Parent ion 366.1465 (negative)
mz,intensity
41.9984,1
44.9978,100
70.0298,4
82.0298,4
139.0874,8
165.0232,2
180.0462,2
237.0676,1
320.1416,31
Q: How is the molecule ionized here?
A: [M+HCOO]-
Q: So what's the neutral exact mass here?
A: 321.1489
Q: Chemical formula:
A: C16H20FN3O3
Q: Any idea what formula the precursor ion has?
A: C17H21FN3O5-
Q: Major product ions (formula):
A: 320.1416 C16H19FN3O3-, 139.0874 C7H11N2O-, 70.0298 C3H4NO-
Q: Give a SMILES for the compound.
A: COc1cc(F)cc(CNC(=O)N2CCN(C3CC3)C(=O)C2)c1
Q: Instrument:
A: Orbitrap ID-X, MSn scans merged into one pseudo-MS2
Q: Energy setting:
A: stepped or merged NCE 15/20/40/60
